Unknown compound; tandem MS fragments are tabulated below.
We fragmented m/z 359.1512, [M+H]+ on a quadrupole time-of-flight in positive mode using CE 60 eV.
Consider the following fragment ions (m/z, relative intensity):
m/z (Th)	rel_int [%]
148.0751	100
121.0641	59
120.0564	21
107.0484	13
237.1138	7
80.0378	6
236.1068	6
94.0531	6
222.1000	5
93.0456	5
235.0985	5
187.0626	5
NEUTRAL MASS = 358.1430
PRECURSOR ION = C21H19N4O2+
FRAGMENTS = 237.1138 C14H13N4+, 235.0985 C14H11N4+, 187.0626 C9H7N4O+, 121.0641 C8H9O+, 120.0564 C6H6N3+, 107.0484 C7H7O+
FORMULA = C21H18N4O2
RDBE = 15
GROUPS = amide; benzene ring; pyridine; pyrazole
SMILES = Cc1n[nH]c2ncc(NC(=O)C(Oc3ccccc3)c3ccccc3)cc12
